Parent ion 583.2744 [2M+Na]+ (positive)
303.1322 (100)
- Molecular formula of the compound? C14H20N2O4
- What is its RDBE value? 6
- MS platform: Bruker timsTOF Pro 2
- CE: 40 eV
- CCS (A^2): 220.9
